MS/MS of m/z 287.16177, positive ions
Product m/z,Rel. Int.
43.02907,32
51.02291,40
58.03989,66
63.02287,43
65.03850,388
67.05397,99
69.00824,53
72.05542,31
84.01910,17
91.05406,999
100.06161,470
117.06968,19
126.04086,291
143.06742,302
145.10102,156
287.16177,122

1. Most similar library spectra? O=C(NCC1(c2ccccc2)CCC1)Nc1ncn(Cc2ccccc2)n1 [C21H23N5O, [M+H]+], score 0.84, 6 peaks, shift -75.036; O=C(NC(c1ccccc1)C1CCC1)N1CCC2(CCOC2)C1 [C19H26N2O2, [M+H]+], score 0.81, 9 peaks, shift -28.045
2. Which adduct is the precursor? [M+H]+
3. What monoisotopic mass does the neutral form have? 286.1542
4. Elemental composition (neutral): C14H18N6O
5. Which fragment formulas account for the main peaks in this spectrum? 100.06161 C2H6N5+, 91.05406 C7H7+, 65.03850 C5H5+
6. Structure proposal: n1nc(NC(=O)NCC2CC(c3ccccc3)C2)nn1C
7. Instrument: Orbitrap ID-X, MSn scans merged into one pseudo-MS2
8. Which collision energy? merged NCE 20/30/40/60
